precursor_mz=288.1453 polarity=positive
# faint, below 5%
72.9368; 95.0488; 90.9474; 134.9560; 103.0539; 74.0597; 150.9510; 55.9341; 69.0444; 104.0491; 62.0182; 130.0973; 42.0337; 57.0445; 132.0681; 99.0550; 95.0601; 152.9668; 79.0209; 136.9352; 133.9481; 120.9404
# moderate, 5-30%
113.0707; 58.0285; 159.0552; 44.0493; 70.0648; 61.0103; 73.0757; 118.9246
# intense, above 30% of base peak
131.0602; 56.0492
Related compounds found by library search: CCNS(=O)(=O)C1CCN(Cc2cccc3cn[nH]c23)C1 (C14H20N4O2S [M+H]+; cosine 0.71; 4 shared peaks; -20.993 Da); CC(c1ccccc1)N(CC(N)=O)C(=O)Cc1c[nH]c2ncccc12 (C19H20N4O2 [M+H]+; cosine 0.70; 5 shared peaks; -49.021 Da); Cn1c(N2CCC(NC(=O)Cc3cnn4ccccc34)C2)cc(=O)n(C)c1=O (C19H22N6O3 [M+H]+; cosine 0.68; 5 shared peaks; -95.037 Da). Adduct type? [M+H]+. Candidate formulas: C10H22FNO7 (0.0 ppm), C14H17N5O2 (-0.7 ppm), C14H25NOS2 (+0.9 ppm), C9H17F4N5O (+3.8 ppm); 11 CHNOPSFCl formulas within 5 ppm. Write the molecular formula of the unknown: C14H17N5O2. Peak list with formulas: 159.0552 C9H7N2O+; 131.0602 C8H7N2+; 113.0707 C5H9N2O+; 73.0757 C3H9N2+; 70.0648 C4H8N+; 58.0285 C2H4NO+; 56.0492 C3H6N+; 44.0493 C2H6N+. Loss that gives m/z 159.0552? C5H11N3O. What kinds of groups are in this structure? amide; urea; benzene ring; pyrazole. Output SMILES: CNC(=O)NC1CN(C(=O)Cc2ccc3cn[nH]c3c2)C1. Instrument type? Orbitrap ID-X. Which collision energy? 60% (normalized).
